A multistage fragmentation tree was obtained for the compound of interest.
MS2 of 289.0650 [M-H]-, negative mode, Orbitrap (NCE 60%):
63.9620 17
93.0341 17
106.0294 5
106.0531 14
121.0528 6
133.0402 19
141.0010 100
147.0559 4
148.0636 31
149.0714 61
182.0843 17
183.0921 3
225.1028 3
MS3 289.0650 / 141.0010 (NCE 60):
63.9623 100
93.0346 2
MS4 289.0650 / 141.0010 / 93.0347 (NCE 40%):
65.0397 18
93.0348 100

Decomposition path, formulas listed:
C14H13N2O3S-, minus C8H8N2O gives C6H5O2S-, minus OS gives C6H5O-
Formula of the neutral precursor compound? C14H14N2O3S
Any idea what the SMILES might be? CC(=O)Nc1ccc(NS(=O)(=O)c2ccccc2)cc1
